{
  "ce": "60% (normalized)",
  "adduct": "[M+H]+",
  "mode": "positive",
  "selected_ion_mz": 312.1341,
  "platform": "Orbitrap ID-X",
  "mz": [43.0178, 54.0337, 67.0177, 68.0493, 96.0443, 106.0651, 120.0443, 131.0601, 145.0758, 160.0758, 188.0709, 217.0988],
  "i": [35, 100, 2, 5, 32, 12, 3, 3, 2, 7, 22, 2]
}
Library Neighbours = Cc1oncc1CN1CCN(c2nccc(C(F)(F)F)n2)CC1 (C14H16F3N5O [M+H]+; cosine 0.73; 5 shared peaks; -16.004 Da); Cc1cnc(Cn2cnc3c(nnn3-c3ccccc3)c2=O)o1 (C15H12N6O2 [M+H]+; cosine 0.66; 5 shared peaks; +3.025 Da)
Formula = C17H17N3O3
